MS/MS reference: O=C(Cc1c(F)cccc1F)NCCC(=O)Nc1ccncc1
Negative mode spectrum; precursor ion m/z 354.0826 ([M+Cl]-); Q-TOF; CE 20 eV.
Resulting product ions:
BEGIN PEAKS
147.0555 (17%) [C8H7N2O-]
150.0372 (34%)
164.0826 (8%) [C8H10N3O-]
298.0997 (44%) [C16H13FN3O2-]
299.1130 (3%)
318.1057 (100%) [C16H14F2N3O2-]
END PEAKS
